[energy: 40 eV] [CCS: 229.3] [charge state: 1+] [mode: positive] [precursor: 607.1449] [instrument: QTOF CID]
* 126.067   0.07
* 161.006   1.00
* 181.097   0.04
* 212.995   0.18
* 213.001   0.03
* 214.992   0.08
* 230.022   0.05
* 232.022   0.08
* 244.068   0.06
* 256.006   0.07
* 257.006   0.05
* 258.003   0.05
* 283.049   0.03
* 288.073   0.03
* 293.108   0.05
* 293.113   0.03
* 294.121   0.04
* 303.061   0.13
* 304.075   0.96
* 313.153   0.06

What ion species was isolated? [2M+H]+
What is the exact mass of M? 303.0678
What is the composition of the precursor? C28H27N6O6S2+
What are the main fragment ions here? 304.075 C14H14N3O3S+; 256.006 C13H6NO3S+; 161.006 C9H5OS+; 126.067 C5H8N3O+
Write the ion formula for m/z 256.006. C13H6NO3S+
Predicted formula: C14H13N3O3S
Unsaturation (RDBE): 10
Functional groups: amide; imide; urea; benzene ring; thiophene
Structure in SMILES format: O=C(NCCN1C(=O)CNC1=O)c1csc2ccccc12
Identify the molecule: N-[2-(2,5-dioxoimidazolidin-1-yl)ethyl]-1-benzothiophene-3-carboxamide
